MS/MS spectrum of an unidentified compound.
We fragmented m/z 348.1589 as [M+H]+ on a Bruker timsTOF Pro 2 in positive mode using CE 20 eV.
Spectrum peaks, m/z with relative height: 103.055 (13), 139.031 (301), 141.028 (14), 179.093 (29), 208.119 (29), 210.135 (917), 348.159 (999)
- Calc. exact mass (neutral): 347.1513
- Interpreted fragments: 210.135 C9H16N5O+; 139.031 C8H8Cl+
- What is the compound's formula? C17H22ClN5O
- What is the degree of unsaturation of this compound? 9
- Write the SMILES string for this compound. CNC(=O)c1nc(C2CCN(C(C)c3ccccc3Cl)CC2)n[nH]1
- Compound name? 3-{1-[1-(2-chlorophenyl)ethyl]piperidin-4-yl}-N-methyl-1H-1,2,4-triazole-5-carboxamide
